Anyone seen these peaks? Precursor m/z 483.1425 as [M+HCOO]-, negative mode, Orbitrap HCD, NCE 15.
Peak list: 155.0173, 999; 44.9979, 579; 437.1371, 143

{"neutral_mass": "438.1445", "formula": "C22H27ClO7", "fragments": "437.1371 C22H26ClO7-", "neutral_losses": "CH2O2 (formic acid from the adduct) to 437.1371", "smiles": "CCOc1ccc(Cc2cc(C3(OC)OC(CO)C(O)C(O)C3O)ccc2Cl)cc1"}
